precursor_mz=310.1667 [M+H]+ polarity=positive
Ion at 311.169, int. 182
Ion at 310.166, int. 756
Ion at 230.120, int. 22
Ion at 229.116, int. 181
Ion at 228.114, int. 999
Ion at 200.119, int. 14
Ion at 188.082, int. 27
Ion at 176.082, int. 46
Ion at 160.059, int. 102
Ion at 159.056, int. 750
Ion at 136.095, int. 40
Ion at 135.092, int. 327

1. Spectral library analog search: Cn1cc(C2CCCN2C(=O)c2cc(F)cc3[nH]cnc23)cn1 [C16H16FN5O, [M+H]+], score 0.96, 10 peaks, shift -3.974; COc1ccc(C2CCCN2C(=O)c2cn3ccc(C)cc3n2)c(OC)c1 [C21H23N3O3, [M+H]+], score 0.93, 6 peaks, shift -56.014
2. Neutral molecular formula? C17H19N5O
3. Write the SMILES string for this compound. c1(C(=O)N2CCCC2c2cnn(C)c2)cn2c(C)cccc2n1
4. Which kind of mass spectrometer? Bruker timsTOF Pro 2
5. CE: 20 eV
6. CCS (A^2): 171.8
